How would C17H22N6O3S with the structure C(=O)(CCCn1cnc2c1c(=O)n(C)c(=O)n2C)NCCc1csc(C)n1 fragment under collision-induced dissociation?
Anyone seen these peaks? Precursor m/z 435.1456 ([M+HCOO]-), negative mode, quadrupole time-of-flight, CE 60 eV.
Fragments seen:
+++ 30-100%: 179.0570
++ 5-30%: 122.0362,164.0332,164.0367
+ 0-5%: 108.0193
CCS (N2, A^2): 203.4
